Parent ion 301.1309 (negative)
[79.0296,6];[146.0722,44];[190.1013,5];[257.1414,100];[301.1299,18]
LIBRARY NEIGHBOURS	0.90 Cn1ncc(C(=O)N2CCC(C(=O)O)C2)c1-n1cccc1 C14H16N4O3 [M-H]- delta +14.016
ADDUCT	[M-H]-
FORMULA	C15H18N4O3
NEUTRAL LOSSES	CO2 (carbon dioxide) to 257.1414
GROUPS	carboxylic acid; amide; pyrrolidine; pyrazole
SMILES	Cn1ncc(C(=O)N2CCCC2CC(=O)O)c1-n1cccc1
NAME	2-{1-[1-methyl-5-(1H-pyrrol-1-yl)-1H-pyrazole-4-carbonyl]pyrrolidin-2-yl}acetic acid
INSTRUMENT	Bruker timsTOF Pro 2
COLLISION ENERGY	20 eV
CCS	175.5
